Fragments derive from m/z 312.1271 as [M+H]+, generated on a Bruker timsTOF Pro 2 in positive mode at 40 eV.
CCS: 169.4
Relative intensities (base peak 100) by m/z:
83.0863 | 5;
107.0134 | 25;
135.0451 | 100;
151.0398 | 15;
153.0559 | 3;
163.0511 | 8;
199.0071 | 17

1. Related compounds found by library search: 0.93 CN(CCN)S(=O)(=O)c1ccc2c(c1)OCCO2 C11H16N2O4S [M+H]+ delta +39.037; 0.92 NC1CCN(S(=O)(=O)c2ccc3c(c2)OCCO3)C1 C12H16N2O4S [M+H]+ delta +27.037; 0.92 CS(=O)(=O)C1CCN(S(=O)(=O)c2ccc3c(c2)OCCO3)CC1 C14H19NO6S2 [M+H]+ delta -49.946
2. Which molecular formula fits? C15H21NO4S
3. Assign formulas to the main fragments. 199.0071 C8H7O4S+; 135.0451 C8H7O2+; 107.0134 C6H3O2+
4. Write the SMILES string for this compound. C1(C)(C)CC(N(C)S(=O)(=O)c2ccc3c(c2)OCCO3)C1
